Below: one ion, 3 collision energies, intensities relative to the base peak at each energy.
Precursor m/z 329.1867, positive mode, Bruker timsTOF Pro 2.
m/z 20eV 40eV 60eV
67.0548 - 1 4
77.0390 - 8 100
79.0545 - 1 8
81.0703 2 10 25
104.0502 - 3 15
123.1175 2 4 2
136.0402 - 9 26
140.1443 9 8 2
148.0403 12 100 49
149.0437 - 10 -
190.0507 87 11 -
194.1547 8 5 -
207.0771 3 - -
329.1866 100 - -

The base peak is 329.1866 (C19H25N2O3+) when the collision energy is low and 77.0390 (C6H5+) when it is high.
{"adduct": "[M+H]+", "formula": "C19H24N2O3", "smiles": "O=C(CCn1c(=O)oc2ccccc21)N1CCCC1C1CCCC1"}
